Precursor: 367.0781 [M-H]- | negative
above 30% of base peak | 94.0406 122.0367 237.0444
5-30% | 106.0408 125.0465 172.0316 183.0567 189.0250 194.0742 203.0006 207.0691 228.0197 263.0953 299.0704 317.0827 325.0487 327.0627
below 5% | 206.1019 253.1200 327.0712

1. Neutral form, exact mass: 368.0852
2. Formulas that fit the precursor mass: C16H15ClF2N4O2 (+0.6 ppm), C21H18Cl2N2 (+1.8 ppm), C11H23F2O7PS (-4.5 ppm), C10H18Cl2N8O3 (-6.8 ppm); 151 CHNOPSFCl formulas within 10 ppm
3. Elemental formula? C16H15ClF2N4O2
4. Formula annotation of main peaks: 327.0627 C16H12ClN4O2-; 317.0827 C15H14ClN4O2-; 299.0704 C15H12ClN4O-; 237.0444 C11H10ClN2O2-; 207.0691 C11H12ClN2-; 203.0006 C10H4ClN2O-; 106.0408 C5H4N3-; 94.0406 C4H4N3-
5. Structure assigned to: 2-chloro-N-{[1-(difluoromethyl)-1H-imidazol-2-yl]methyl}-5-(2-oxopyrrolidin-1-yl)benzamide
6. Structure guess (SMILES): O=C(NCc1nccn1C(F)F)c1cc(N2CCCC2=O)ccc1Cl
7. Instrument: Bruker timsTOF Pro 2
8. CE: 40 eV
9. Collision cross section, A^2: 185.4
